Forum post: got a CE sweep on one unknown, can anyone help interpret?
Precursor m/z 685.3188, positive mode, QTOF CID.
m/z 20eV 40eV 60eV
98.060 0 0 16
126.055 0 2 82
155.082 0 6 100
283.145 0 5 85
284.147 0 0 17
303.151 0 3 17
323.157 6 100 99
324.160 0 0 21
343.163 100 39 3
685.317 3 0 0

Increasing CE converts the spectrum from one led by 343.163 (C17H22F3N2O2+) to one led by 155.082 (C7H11N2O2+).
Question: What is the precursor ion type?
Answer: [2M+H]+
Question: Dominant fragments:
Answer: 343.163 C17H22F3N2O2+; 323.157 C17H21F2N2O2+; 155.082 C7H11N2O2+; 126.055 C6H8NO2+; 98.060 C5H8NO+
Question: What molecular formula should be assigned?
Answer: C17H21F3N2O2
Question: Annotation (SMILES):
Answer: CC(C)(CNC(=O)C1CCNC(=O)C1)c1ccc(C(F)(F)F)cc1
